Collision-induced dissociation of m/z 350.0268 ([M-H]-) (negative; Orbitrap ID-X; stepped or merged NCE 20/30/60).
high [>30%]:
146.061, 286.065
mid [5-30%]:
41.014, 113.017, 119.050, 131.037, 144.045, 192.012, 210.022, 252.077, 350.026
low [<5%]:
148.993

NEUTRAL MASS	351.0347
CANDIDATE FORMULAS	C9H11ClF5N5S (-0.9 ppm), C14H13N3O4S2 (-1.9 ppm), C14H16ClF2NOS2 (+3.1 ppm), C20H8F3NS (+3.2 ppm); 59 CHNOPSFCl formulas within 5 ppm
FORMULA	C14H13N3O4S2
FRAGMENTS	286.065 C14H12N3O2S-, 210.022 C9H8NO3S-, 146.061 C9H8NO-, 119.050 C8H7O-, 113.017 C4H5N2S-
RDBE	10
CLASS	Benzothiazines
SMILES	Cc1cnc(NC(=O)C2=C(O)c3ccccc3S(=O)(=O)N2C)s1
NAME	meloxicam
